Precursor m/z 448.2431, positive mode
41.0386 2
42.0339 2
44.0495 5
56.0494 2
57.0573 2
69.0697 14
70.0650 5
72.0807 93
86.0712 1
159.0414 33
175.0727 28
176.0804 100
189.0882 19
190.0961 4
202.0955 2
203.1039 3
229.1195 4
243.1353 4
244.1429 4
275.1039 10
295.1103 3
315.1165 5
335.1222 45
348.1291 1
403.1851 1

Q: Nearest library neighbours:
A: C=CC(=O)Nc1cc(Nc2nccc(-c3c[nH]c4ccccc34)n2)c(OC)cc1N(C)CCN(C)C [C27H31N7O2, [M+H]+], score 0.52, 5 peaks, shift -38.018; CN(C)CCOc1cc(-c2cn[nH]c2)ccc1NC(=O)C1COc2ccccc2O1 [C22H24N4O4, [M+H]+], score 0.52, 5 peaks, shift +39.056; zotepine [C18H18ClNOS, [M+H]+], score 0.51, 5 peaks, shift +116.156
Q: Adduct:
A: [M+H]+
Q: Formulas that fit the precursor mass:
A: C22H28F3N7 (0.0 ppm), C19H29F4N7O (-2.6 ppm), C17H37ClF2N5O2P (+3.8 ppm); 54 CHNOPSFCl formulas within 5 ppm
Q: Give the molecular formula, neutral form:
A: C22H28F3N7
Q: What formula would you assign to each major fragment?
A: 335.1222 C15H14F3N6+, 315.1165 C15H13F2N6+, 244.1429 C12H16N6+, 229.1195 C11H13N6+, 72.0807 C4H10N+, 70.0650 C4H8N+, 69.0697 C5H9+, 44.0495 C2H6N+
Q: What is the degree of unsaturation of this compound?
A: 11
Q: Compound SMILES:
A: CC(C1CC1)n1cnc2c(NCc3cccc(C(F)(F)F)c3)nc(NCCN(C)C)nc21
Q: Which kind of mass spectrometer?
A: Orbitrap ID-X
Q: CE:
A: NCE 60
